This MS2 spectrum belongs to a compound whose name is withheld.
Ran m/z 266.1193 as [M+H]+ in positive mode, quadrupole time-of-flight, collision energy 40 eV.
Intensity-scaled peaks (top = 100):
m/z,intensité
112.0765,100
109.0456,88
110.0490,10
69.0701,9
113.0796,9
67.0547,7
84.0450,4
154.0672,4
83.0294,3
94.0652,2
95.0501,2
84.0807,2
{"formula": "C14H16FNO3", "groups": "carboxylic acid, amide, benzene ring, aryl fluoride", "smiles": "O=C(Cc1ccccc1F)NC1CCC(C(=O)O)C1"}
